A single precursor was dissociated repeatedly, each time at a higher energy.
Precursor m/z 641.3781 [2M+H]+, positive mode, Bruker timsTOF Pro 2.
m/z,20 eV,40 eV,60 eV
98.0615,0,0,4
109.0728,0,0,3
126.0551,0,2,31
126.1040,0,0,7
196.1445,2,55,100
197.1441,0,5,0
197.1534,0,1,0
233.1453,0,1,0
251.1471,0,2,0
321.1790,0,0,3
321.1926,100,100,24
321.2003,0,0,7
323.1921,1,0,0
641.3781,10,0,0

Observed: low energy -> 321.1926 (C16H25N4O3+) base peak; high energy -> 196.1445 (C10H18N3O+) base peak.
FRAGMENTS	321.1926 C16H25N4O3+; 196.1445 C10H18N3O+; 126.0551 C6H8NO2+
FORMULA	C16H24N4O3
SMILES	CC(C)c1nc(C2CCN(C(=O)C3CCNC(=O)C3)CC2)no1
